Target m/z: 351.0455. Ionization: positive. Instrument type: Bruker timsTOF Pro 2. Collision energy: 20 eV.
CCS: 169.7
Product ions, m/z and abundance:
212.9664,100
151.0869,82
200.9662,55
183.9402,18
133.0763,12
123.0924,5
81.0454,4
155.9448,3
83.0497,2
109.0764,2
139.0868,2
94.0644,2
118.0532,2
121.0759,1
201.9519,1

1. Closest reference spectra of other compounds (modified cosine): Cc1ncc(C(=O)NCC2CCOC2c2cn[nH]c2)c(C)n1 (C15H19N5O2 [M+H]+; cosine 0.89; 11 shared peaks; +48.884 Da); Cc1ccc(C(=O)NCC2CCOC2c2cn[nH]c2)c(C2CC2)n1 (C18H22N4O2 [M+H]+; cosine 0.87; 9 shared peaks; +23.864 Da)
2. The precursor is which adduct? [M+H]+
3. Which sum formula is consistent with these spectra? C14H15BrN4O2
4. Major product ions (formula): 212.9664 C7H6BrN2O+, 200.9662 C6H6BrN2O+, 183.9402 C6H3BrNO+, 151.0869 C8H11N2O+, 133.0763 C8H9N2+, 123.0924 C7H11N2+, 81.0454 C4H5N2+
5. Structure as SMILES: O=C(NCC1CCOC1c1cn[nH]c1)c1ncccc1Br
